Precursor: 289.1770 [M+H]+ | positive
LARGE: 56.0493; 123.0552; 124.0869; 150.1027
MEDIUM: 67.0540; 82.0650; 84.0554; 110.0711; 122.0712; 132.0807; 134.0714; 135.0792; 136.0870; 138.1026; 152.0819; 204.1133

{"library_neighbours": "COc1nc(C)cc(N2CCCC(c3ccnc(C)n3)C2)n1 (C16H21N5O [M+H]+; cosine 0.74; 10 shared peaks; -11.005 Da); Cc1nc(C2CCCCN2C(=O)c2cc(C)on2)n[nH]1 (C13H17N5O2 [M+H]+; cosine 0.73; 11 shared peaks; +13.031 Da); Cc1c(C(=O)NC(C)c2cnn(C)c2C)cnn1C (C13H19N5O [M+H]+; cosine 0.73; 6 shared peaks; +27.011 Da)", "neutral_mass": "288.1699", "formula": "C14H20N6O", "groups": "methoxy; piperidine; pyrimidine", "smiles": "O(C)c1nc(C)cc(N2CCC(c3nncn3C)CC2)n1", "instrument": "Orbitrap ID-X", "collision_energy": "NCE 60%"}
